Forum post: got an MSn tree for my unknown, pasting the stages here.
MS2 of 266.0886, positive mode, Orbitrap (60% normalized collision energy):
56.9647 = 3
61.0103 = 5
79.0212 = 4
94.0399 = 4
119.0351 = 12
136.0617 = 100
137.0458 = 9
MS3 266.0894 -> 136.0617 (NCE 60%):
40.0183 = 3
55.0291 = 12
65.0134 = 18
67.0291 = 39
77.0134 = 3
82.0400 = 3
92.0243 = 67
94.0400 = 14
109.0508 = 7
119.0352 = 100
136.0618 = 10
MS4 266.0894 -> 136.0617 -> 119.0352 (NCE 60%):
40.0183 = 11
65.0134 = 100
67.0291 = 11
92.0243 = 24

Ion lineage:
C10H12N5O4+ -(C5H6O4)-> C5H6N5+ -(H3N)-> C5H3N4+
{"adduct": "[M+H]+", "formula": "C10H11N5O4", "smiles": "C(=O)C(OC(C=O)CO)n1cnc2c(N)ncnc21", "name": "Adenosine dialdehyde"}
